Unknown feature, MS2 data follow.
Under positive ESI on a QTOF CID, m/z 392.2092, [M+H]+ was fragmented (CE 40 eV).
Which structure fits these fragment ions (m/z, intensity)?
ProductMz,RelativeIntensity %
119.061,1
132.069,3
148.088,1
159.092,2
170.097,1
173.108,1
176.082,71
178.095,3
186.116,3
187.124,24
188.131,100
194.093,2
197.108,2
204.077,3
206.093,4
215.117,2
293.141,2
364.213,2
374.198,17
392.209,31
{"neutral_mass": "391.2008", "precursor_ion": "C22H26N5O2+", "fragments": "374.198 C22H24N5O+; 206.093 C10H12N3O2+; 188.131 C12H16N2+; 187.124 C12H15N2+; 186.116 C12H14N2+; 176.082 C9H10N3O+", "neutral_losses": "H2O (water) to 374.198", "formula": "C22H25N5O2", "rdbe": "13", "groups": "amide, lactam, aniline nitrogen, benzene ring, pyridine, piperidine, piperazine", "smiles": "O=C1CN(c2ccnc(C(=O)N3CC4CCCCN4c4ccccc43)c2)CCN1"}
